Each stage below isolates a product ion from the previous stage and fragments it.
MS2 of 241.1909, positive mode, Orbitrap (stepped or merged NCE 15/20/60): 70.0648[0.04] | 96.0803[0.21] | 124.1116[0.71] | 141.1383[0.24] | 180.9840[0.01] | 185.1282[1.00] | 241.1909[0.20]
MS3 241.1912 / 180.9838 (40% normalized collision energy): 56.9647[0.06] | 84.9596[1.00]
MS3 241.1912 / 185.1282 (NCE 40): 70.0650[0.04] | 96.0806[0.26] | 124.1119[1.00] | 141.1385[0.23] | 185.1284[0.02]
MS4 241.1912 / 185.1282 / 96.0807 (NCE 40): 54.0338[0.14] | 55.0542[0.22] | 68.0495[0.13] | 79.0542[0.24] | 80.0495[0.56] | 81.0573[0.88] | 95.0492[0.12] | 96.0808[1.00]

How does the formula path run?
C13H25N2O2+, minus C4H8 gives C9H17N2O2+, minus C3H7NO2 gives C6H10N+
adduct: [M+H]+
formula: C13H24N2O2
smiles: CC(C)(C)OC(=O)N1CCCC12CCCNC2
